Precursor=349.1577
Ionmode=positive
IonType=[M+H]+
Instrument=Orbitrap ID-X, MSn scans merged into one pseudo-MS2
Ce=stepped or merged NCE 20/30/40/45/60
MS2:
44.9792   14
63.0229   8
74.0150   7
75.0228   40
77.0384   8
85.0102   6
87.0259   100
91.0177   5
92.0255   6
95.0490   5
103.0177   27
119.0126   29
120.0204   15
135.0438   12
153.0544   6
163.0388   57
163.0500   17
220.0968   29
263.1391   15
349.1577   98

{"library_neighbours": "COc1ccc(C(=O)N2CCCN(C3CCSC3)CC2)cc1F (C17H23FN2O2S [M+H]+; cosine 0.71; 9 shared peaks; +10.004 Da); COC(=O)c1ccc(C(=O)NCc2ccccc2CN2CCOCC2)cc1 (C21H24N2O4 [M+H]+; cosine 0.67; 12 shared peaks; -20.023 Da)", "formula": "C18H24N2O3S", "precursor_ion": "C18H25N2O3S+", "fragments": "220.0968 C12H14NO3+, 163.0388 C9H7O3+, 119.0126 C7H3O2+, 87.0259 C4H7S+, 75.0228 C6H3+", "smiles": "COC(=O)c1ccc(C(=O)N2CCCN(C3CCSC3)CC2)cc1"}
